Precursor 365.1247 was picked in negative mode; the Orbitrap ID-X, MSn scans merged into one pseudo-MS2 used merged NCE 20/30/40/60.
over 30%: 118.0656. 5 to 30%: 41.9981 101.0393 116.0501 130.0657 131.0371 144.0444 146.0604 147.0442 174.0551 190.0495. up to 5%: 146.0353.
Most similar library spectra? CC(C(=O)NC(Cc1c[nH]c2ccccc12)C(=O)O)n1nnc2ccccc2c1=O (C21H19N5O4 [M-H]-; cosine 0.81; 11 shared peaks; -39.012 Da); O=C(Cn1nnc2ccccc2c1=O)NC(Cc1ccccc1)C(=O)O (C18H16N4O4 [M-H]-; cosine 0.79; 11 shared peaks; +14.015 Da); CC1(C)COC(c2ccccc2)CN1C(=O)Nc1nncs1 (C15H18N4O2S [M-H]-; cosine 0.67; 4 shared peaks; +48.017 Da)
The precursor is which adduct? [M-H]-
Which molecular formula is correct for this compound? C19H18N4O4
What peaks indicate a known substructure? 41.9981 = cyanate
Does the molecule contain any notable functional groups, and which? carboxylic acid; amide; benzene ring
What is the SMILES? c1cccc(CC(NC(=O)C(C)n2nnc3ccccc3c2=O)C(=O)O)c1
